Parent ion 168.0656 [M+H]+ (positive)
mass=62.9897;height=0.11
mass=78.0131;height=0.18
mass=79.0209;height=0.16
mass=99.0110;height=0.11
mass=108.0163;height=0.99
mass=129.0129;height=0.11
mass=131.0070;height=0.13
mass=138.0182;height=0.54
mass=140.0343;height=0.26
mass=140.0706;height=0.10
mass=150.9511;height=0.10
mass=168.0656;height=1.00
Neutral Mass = 167.0582
Candidate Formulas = C8H9NO3 (+0.5 ppm), C6H11F2NS (+1.8 ppm)
Formula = C8H9NO3
Instrument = Orbitrap ID-X
Collision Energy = 20% (normalized)
